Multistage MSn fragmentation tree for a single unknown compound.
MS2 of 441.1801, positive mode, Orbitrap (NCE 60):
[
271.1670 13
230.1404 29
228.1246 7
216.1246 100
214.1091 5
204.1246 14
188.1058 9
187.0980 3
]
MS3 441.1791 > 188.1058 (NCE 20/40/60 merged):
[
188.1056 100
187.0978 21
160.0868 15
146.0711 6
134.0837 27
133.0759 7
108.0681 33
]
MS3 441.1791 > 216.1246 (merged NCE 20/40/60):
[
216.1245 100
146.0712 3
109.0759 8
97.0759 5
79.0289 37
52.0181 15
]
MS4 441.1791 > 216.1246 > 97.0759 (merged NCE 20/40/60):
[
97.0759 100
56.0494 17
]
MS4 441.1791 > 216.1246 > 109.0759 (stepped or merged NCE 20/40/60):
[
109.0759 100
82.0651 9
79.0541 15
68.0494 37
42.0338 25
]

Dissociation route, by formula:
C22H26ClN6O2+ -(C12H14ClN2O2)-> C10H12N4+
C22H26ClN6O2+ -(C11H12ClNO2)-> C11H14N5+ -(C6H5N3)-> C5H9N2+
C22H26ClN6O2+ -(C11H12ClNO2)-> C11H14N5+ -(C5H5N3)-> C6H9N2+
Question: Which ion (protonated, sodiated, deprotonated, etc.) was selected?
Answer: [M+H]+
Question: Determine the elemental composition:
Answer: C22H25ClN6O2
Question: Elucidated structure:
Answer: Cc1cc(C)n(-c2cc(N3CCN(C(=O)COc4ccc(Cl)cc4)CC3)nc(C)n2)n1
